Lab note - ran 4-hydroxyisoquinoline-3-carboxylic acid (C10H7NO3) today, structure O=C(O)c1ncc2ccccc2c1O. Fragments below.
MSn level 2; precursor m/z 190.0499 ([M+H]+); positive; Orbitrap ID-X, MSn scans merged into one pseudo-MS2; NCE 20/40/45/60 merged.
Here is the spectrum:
62.0150; 2% / 63.0229; 20% /
89.0385; 62% / 91.0542; 4% /
116.0494; 52% C8H6N+ / 117.0573; 6% C8H7N+ /
118.0650; 4% C8H8N+ / 128.0494; 4% C9H6N+ /
134.0600; 14% / 144.0444; 9% C9H6NO+ /
146.0600; 18% C9H8NO+ / 162.0550; 100% C9H8NO2+ /
172.0394; 5% C10H6NO2+ / 190.0499; 79% C10H8NO3+
